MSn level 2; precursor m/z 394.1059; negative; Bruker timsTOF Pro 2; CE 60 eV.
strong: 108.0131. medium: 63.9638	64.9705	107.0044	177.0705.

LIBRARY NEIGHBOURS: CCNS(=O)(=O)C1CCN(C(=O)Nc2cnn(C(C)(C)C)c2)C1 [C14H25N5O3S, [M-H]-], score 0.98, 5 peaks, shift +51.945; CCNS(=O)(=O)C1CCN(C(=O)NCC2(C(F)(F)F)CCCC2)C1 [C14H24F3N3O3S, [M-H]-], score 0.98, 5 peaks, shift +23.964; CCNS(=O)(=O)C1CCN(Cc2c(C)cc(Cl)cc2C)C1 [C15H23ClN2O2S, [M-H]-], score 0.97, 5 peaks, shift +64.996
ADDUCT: [M-H]-
NEUTRAL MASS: 395.1127
FORMULA: C15H20F3N3O4S
FRAGMENTS: 177.0705 C6H13N2O2S-; 108.0131 C2H6NO2S-; 64.9705 HO2S-; 63.9638 O2S-
GROUPS: sulfonamide; urea; benzene ring; pyrrolidine; aryl fluoride
SMILES: CCNS(=O)(=O)C1CCN(C(=O)NCc2ccc(OC(F)F)c(F)c2)C1
